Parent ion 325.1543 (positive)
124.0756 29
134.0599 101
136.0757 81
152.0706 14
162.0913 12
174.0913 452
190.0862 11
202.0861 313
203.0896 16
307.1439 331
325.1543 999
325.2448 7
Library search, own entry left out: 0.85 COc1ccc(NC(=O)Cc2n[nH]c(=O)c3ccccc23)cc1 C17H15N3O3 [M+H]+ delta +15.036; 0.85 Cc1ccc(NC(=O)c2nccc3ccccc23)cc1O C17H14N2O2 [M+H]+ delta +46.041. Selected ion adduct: [M+H]+. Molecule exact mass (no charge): 324.1474. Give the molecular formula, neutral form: C19H20N2O3. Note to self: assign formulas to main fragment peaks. 307.1439 C19H19N2O2+, 202.0861 C12H12NO2+, 174.0913 C11H12NO+. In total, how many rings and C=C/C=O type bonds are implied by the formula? 11. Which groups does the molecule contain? ketone, methoxy, aniline nitrogen, benzene ring. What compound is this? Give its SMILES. c1(NC2C=CC(=O)C2Nc2ccccc2OC)ccccc1OC. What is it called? 4,5-bis(2-methoxyanilino)-2-cyclopenten-1-one. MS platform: Orbitrap ID-X. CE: NCE 15.
